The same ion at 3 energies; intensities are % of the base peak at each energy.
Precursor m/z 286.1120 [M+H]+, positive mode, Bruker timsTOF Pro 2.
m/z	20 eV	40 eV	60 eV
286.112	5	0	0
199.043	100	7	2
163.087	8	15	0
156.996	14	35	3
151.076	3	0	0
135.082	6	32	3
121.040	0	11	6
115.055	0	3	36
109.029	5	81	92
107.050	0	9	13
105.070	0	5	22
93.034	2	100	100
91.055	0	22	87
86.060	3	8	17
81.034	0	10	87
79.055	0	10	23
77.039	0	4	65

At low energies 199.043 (C9H11O3S+) dominates the spectrum; 93.034 (C6H5O+) does so at high energies.
Peak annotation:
199.043 C9H11O3S+, 156.996 C6H5O3S+, 135.082 C9H11O+, 115.055 C9H7+, 107.050 C7H7O+, 105.070 C8H9+, 93.034 C6H5O+, 91.055 C7H7+
Write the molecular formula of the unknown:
C13H19NO4S
Can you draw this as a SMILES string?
CCCOc1ccc(S(=O)(=O)N2CCOCC2)cc1
